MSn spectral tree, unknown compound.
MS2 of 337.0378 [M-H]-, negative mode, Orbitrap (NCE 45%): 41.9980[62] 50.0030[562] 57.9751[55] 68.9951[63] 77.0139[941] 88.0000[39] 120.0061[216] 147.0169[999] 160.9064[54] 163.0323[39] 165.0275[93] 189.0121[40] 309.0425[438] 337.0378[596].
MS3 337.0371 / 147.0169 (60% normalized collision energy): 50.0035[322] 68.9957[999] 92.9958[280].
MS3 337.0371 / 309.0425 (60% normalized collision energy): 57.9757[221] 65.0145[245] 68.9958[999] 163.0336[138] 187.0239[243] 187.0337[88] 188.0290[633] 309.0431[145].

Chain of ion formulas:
C14H8F3N4OS-, minus C9H6N2OS gives C5H2F3N2-
C14H8F3N4OS-, minus CO gives C13H8F3N4S-
FORMULA: C14H9F3N4OS
SMILES: Cc1cccc2sc(NC(=O)c3nccc(C(F)(F)F)n3)nc12
